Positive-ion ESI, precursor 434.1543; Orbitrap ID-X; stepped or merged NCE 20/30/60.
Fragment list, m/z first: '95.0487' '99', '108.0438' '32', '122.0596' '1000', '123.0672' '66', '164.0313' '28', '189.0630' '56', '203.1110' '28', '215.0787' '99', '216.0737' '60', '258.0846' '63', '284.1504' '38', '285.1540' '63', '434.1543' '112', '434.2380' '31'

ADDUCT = [M+H]+
FORMULA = C19H18F3N7O2
SMILES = COc1ccc(-n2nnc(C(=O)N3CCN(c4ccc(C(F)(F)F)cn4)CC3)n2)cc1
